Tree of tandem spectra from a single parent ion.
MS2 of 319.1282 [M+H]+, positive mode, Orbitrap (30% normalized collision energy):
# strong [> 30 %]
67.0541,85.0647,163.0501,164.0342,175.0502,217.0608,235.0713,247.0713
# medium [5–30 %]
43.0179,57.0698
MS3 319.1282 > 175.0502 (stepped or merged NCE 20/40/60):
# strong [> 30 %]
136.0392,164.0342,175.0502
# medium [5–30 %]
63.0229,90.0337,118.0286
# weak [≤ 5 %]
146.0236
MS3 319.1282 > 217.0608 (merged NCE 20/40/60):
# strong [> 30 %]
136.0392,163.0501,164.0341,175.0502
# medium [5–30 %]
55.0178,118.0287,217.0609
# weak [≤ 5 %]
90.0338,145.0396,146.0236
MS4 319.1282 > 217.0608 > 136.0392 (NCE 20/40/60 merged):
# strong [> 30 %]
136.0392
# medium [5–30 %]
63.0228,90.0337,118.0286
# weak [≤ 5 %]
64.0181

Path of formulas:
C16H19N2O5+ -(C7H12O3)-> C9H7N2O2+
C16H19N2O5+ -(C5H10O2)-> C11H9N2O3+ -(C4H3NO)-> C7H6NO2+
Question: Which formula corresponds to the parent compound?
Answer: C16H18N2O5
Question: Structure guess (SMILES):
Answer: O=C(O)CCN(C(=O)c1nccc2occc12)C1CCOCC1
